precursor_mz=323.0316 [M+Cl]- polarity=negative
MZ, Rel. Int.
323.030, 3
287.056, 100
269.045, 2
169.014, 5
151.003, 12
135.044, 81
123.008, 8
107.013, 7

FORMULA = C15H12O6
PRECURSOR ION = C15H12ClO6-
FRAGMENTS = 151.003 C7H3O4-; 135.044 C8H7O2-; 123.008 C6H3O3-; 107.013 C6H3O2-
RDBE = 10
SMILES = O=C1CC(c2ccc(O)c(O)c2)Oc2c1ccc(O)c2O
NAME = Isookanin
MAIN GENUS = Acacia
INSTRUMENT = Orbitrap ID-X
COLLISION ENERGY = merged NCE 15/20/60
